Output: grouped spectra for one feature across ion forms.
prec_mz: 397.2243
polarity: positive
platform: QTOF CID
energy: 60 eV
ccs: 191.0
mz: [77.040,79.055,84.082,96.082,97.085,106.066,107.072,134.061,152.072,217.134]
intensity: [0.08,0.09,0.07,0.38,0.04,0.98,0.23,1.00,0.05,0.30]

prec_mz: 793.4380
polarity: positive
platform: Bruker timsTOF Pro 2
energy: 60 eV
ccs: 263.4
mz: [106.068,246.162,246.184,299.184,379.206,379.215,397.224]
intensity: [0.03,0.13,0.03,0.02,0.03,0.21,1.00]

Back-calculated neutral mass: 396.2170 from 397.2243 as [M+H]+; 396.2154 from 793.4380 as [2M+H]+.
formula	C22H28N4O3
fragments	from the [M+H]+ precursor, 217.134 C13H17N2O+, 134.061 C8H8NO+, 106.066 C7H8N+, 96.082 C6H10N+, 79.055 C6H7+
smiles	Cc1ccncc1CC(=O)NCC1(O)CCN(C(=O)Cc2cnccc2C)CC1
